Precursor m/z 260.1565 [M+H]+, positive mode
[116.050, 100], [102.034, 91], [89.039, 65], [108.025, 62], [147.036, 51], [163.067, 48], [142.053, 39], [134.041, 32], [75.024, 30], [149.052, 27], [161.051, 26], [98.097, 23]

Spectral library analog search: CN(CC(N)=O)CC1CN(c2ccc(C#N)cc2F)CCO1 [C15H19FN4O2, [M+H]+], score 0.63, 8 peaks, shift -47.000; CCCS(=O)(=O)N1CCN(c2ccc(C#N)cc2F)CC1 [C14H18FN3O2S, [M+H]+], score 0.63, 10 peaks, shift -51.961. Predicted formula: C15H18FN3. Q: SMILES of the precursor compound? N#Cc1ccc(N2CCN3CCCCC3C2)c(F)c1. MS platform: Bruker timsTOF Pro 2. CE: 60 eV. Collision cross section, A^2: 164.9.
